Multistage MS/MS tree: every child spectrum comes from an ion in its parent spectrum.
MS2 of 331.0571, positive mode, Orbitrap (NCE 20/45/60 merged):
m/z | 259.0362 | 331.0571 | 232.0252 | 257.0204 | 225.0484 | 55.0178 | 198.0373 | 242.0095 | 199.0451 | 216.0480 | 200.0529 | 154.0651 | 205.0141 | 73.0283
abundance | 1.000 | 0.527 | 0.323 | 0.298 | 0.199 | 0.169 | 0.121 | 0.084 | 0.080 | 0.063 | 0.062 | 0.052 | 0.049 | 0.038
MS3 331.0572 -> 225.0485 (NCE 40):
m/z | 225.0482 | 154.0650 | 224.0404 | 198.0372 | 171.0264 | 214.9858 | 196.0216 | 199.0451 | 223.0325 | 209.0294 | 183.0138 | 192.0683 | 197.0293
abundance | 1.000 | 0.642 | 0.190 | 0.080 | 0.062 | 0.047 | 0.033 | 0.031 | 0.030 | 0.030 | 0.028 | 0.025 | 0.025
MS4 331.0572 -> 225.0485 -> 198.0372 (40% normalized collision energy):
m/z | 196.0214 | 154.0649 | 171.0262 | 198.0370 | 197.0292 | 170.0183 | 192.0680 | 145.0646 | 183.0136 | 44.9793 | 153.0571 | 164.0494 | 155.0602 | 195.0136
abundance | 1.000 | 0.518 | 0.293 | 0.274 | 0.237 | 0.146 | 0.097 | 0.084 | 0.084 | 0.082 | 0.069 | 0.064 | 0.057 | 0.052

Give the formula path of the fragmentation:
C16H15N2O2S2+ -(C3H6O2S)-> C13H9N2S+ -(CHN)-> C12H8NS+
- PRECURSOR_TYPE: [M+H]+
- Candidate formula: C16H14N2O2S2
- SMILES: Cc1ccc(-c2csc3ncnc(SCCC(=O)O)c23)cc1
- Name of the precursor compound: TTP 22
